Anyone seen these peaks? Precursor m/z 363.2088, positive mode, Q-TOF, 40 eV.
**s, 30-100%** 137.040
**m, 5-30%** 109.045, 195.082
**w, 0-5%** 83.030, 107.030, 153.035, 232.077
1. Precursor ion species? [M+H]+
2. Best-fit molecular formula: C20H27FN2O3
3. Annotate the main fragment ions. 195.082 C11H12FO2+; 153.035 C8H6FO2+; 137.040 C8H6FO+; 109.045 C7H6F+
4. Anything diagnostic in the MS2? 109.045 = fluorobenzyl
5. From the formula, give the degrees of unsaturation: 8
6. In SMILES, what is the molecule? CC(C)OCc1cc(C(=O)N2CCC(C(=O)N3CCCC3)C2)ccc1F
